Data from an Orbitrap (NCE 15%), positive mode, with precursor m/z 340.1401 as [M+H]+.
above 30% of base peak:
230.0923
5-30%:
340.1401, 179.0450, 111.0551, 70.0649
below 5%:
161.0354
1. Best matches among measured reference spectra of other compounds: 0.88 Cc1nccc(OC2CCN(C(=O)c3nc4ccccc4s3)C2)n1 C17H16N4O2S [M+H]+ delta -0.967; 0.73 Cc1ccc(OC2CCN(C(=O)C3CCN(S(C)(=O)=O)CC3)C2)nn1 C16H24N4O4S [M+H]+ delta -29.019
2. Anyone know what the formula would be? C17H17N5O3
3. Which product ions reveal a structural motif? 70.0649 = pyrrolinium (proline/pyrrolidine immonium)
4. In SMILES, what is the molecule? Cc1nccc(OC2CCN(C(=O)c3cc(-c4ccco4)[nH]n3)C2)n1
